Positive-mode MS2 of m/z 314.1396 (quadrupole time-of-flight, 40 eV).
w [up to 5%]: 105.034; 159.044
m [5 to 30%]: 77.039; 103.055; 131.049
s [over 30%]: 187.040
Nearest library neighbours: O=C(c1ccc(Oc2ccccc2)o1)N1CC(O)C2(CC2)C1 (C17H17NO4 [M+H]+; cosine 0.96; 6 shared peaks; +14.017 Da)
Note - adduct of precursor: [M+H]+
Elemental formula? C18H19NO4
Label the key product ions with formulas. 187.040 C11H7O3+, 131.049 C9H7O+, 77.039 C6H5+
Characteristic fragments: 77.039 = phenyl
Inferred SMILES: O=C(c1ccc(Oc2ccccc2)o1)N1CCC(O)(C2CC2)C1
